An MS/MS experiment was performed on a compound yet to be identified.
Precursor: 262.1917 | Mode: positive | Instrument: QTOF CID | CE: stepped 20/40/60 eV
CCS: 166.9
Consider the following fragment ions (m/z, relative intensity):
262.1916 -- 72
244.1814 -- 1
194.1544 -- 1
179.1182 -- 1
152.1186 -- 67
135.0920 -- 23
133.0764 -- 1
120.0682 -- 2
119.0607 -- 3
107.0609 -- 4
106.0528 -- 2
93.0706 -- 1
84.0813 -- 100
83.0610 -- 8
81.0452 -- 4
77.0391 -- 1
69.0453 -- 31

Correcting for [M+H]+, the parent compound comes out at 262.1917 - 1.0073 = 261.1844 Da.
Accurate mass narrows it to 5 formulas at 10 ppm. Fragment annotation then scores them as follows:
C15H23N3O +1.2 ppm, 100%
C12H24FN3O2 -3.2 ppm, 56%
C13H28NO2P -5.1 ppm, 40%
C8H20FN9 +7.1 ppm, 86%
C8H20FN9 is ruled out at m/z 244.1814, a fragment that C15H23N3O explains as C15H22N3+.
On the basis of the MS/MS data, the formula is C15H23N3O (+1.2 ppm; 6 rings and double bonds).
Here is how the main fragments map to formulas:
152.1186 C8H14N3+, loss of C7H10O
135.0920 C8H11N2+, loss of C7H13NO
119.0607 C7H7N2+, loss of C8H17NO
107.0609 C6H7N2+, loss of C9H17NO
84.0813 C5H10N+, loss of C10H14N2O; tetrahydropyridinium (piperidine type)
83.0610 C4H7N2+, loss of C11H17NO
81.0452 C4H5N2+, loss of C11H19NO
69.0453 C3H5N2+, loss of C12H19NO
Record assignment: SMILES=O=C(CCC1CCC1)N1CCCCC1c1ncc[nH]1; formula=C15H23N3O
